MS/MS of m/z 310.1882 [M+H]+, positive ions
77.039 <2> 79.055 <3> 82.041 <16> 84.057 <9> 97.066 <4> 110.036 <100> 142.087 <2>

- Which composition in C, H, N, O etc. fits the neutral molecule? C14H23N5O3
- Assign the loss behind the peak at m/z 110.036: C10H20N2O2
- SMILES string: CC(C)n1nccc1NC(=O)NCC1(C(N)=O)CCOCC1
- Instrument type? Bruker timsTOF Pro 2
- Which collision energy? 60 eV
- Collision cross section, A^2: 173.9
